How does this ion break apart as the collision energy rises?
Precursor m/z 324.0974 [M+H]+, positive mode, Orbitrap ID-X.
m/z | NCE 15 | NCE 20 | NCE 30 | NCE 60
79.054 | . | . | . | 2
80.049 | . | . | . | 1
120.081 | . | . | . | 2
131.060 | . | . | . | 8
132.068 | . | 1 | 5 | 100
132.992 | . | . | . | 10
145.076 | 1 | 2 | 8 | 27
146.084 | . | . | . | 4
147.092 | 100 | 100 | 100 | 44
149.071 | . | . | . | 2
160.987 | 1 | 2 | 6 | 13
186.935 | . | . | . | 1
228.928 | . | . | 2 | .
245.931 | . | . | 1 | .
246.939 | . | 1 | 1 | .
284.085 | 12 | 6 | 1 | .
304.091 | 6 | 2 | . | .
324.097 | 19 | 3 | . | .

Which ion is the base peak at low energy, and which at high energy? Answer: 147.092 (C9H11N2+) and 132.068 (C8H8N2+), respectively.
Q: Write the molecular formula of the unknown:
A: C15H15F2N3OS
Q: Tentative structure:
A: Cc1ccnc(C(NC(=O)c2ccsc2C(F)F)C2CC2)n1
